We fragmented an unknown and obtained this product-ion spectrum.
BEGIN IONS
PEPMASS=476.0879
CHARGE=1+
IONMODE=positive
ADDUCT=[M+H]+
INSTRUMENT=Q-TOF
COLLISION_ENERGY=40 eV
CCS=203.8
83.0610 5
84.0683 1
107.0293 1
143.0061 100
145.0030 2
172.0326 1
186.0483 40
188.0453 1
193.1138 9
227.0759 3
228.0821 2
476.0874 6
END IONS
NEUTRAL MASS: 475.0803
PRECURSOR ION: C19H24ClFN3O4S2+
FRAGMENTS: 193.1138 C11H14FN2+; 186.0483 C9H10ClFN+; 143.0061 C7H5ClF+
FORMULA: C19H23ClFN3O4S2
RDBE: 9
GROUPS: tertiary amine, sulfonamide, benzene ring, piperazine, aryl fluoride, aryl chloride
NAME: 3-({4-[(2-chloro-6-fluorophenyl)methyl]piperazin-1-yl}sulfonyl)-N,N-dimethylbenzene-1-sulfonamide
SMILES: CN(C)S(=O)(=O)c1cccc(S(=O)(=O)N2CCN(Cc3c(F)cccc3Cl)CC2)c1
